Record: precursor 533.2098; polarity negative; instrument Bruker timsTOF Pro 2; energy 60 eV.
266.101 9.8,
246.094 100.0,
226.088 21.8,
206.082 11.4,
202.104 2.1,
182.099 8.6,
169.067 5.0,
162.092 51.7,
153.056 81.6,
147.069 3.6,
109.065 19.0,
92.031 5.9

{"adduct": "[2M-H]-", "formula": "C11H16F3NO3", "groups": "carboxylic acid; amide; trifluoromethyl", "smiles": "C1CCC(C(=O)N(C)CC(F)(F)F)CC1C(=O)O", "name": "3-[methyl(2,2,2-trifluoroethyl)carbamoyl]cyclohexane-1-carboxylic acid"}
